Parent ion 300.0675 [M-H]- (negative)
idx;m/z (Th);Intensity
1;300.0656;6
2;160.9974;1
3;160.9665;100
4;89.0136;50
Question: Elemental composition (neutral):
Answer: C13H17Cl2N3O
Question: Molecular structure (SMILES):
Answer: O=C(Nc1cc(Cl)nc(Cl)c1)NC1CCCCCC1
Question: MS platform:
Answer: Orbitrap ID-X
Question: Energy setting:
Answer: stepped or merged NCE 20/30/60
